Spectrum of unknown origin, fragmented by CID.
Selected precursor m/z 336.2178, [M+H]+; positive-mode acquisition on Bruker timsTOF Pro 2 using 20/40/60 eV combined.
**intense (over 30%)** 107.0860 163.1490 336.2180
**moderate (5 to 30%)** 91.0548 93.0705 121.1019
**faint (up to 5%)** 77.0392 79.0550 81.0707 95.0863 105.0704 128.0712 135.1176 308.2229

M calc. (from [M+H]+): 336.2178 - 1.0073 = 335.2105 Da
Candidate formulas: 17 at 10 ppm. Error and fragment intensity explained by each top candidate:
C20H25N5 -1.4 ppm, 99%
C19H29NO4 +2.6 ppm, 100%
C19H30ClN3 -6.9 ppm, 99%
No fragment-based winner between C19H29NO4 and C20H25N5; C19H29NO4 is assigned (+2.6 ppm, RDBE 6).
Taking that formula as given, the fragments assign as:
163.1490 C12H19+, loss of C7H11NO4
121.1019 C9H13+, loss of C10H17NO4
107.0860 C8H11+, loss of C11H19NO4
These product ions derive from CC12CC3CC(C)(C1)CC(C(=O)N1CCC(O)(C(=O)O)CC1)(C3)C2, molecular formula C19H29NO4.
